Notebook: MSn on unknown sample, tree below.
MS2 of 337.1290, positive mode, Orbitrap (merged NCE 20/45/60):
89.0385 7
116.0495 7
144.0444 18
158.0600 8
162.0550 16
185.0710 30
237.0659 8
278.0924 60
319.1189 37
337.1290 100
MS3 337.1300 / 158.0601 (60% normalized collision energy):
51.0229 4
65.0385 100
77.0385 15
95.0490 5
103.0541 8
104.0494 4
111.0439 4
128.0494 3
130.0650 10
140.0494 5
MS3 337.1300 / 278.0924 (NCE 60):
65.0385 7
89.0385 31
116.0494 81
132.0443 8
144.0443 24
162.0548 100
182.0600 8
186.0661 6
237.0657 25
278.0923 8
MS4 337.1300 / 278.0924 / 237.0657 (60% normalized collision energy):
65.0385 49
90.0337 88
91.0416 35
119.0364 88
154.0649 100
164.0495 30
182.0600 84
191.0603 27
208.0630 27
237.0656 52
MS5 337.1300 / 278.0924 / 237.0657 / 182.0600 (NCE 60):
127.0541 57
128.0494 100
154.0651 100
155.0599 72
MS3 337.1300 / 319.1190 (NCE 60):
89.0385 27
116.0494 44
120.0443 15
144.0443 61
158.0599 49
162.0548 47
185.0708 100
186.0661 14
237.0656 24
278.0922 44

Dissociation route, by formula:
C18H17N4O3+, minus H2O gives C18H15N4O2+
1. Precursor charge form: [M+H]+
2. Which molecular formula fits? C18H16N4O3
3. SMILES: c1(Nc2cccc(O)c2)nc(C)cc(Nc2ccccc2C(=O)O)n1
